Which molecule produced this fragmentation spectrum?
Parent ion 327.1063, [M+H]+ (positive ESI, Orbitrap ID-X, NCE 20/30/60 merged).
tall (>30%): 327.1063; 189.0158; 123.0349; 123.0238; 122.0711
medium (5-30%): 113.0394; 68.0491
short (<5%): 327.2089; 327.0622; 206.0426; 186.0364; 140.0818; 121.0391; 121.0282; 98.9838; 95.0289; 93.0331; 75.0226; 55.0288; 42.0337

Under [M+H]+, neutral M equals 327.1063 - 1.0073 = 326.0990 Da.
Formula: C14H13F3N4O2, -0.1 ppm, RDBE 9 (one of 35 candidates at 5 ppm).
Proposed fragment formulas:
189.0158 C8H4F3O2+, loss of C6H10N4
123.0238 C7H4FO+, loss of C7H10F2N4O
122.0711 C6H8N3+, loss of C8H6F3NO2
68.0491 C4H6N+, loss of C10H8F3N3O2
Rough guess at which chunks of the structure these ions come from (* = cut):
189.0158 *C(=O)c1ccccc1OC(F)(F)F
122.0711 *C1CCCn2ncnc21
Match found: C14H13F3N4O2 / C1(NC(=O)c2ccccc2OC(F)(F)F)CCCn2ncnc21
